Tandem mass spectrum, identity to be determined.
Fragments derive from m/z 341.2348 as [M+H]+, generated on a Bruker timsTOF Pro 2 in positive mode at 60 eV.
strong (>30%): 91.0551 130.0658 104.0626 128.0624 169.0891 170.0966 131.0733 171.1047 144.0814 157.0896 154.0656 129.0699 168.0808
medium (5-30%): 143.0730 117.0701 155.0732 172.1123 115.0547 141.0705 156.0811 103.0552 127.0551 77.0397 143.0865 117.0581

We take [M+H]+, so the intact neutral weighs 341.2348 - 1.0073 = 340.2275 Da.
At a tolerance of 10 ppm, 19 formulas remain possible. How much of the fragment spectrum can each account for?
C17H29FN4O2 +0.2 ppm, 60%
C20H28N4O +3.6 ppm, 100%
C13H25FN10 +8.1 ppm, 81%
With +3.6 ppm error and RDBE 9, C20H28N4O fits the fragments better than the alternatives.
My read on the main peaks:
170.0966 C12H12N+, loss of C8H17N3O
169.0891 C12H11N+, loss of C8H18N3O
131.0733 C9H9N+, loss of C11H20N3O
130.0658 C9H8N+, loss of C11H21N3O
128.0624 C10H8+, loss of C10H21N4O
104.0626 C8H8+, loss of C12H21N4O
91.0551 C7H7+, loss of C13H22N4O; benzyl/tropylium
Conclusion: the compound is Cc1noc(C2CCN(Cc3ccc(CN4CCCCC4)cc3)C2)n1, formula C20H28N4O.
A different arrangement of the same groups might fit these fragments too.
